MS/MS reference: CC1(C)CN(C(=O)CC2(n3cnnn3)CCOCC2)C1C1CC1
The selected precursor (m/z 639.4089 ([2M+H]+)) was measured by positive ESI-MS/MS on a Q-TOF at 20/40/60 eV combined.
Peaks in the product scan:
m/z (Th) | Abundance
107.050 | 16
109.102 | 31
124.076 | 11
152.106 | 18
154.088 | 15
292.203 | 52
320.207 | 100
CCS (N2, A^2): 245.0
